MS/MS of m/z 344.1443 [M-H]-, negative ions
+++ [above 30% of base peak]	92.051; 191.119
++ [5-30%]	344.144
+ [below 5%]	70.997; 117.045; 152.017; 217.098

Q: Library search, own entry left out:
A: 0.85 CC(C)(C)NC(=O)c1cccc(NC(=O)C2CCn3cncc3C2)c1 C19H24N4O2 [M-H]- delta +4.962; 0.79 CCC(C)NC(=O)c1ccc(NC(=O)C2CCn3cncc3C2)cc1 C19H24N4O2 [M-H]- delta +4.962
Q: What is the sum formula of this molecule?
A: C18H23N3O2S
Q: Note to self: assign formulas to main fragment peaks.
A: 217.098 C12H13N2O2-; 191.119 C11H15N2O-; 152.017 C7H6NOS-; 92.051 C6H6N-
Q: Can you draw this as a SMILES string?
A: C(C)C(C)NC(=O)c1ccccc1NC(=O)Cc1csc(CC)n1
Q: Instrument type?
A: Bruker timsTOF Pro 2
Q: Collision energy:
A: stepped 20/40/60 eV
Q: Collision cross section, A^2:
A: 186.7
